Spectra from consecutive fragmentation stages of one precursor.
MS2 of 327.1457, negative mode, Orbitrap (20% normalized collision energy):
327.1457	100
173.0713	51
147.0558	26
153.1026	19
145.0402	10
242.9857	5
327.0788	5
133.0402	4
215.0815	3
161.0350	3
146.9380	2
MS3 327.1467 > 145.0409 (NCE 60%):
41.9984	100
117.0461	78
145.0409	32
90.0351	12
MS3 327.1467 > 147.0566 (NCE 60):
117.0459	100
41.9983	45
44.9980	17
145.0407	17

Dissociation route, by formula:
C17H19N4O3- -(C9H14N2O2)-> C8H5N2O-
C17H19N4O3- -(C9H12N2O2)-> C8H7N2O-
Question: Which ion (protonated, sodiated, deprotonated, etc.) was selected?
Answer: [M-H]-
Question: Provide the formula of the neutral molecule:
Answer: C17H20N4O3
Question: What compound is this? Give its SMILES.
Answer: O=C1CC(C(=O)N2CCN(C(=O)C3CC3)CC2)c2cccnc2N1
